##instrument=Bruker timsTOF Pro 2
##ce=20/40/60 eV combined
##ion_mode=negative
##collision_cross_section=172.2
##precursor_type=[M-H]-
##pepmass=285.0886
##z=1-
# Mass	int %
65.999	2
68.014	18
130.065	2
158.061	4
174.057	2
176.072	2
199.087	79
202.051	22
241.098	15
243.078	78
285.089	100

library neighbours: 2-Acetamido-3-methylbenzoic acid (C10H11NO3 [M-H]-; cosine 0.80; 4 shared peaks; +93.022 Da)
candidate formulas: C15H14N2O4 (+1.8 ppm), C9H23N2O2PS2 (+7.1 ppm), C11H20ClFO5 (-8.6 ppm); 40 CHNOPSFCl formulas within 10 ppm
formula: C15H14N2O4
precursor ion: C15H13N2O4-
fragments: 243.078 C13H11N2O3-, 241.098 C14H13N2O2-, 202.051 C11H8NO3-, 199.087 C12H11N2O-, 68.014 C3H2NO-
smiles: O=C(O)c1ccc2c(c1)CN(C(=O)Cc1ccon1)CC2
